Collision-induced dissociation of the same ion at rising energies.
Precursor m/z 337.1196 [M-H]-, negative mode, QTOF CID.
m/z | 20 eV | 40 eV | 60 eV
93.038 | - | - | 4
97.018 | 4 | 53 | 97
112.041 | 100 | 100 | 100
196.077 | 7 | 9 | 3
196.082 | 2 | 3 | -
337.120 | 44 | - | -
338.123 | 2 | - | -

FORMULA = C19H18N2O4
SMILES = c1cc(-c2ccc(O)cc2)ccc1CNC(=O)c1cc(COC)on1
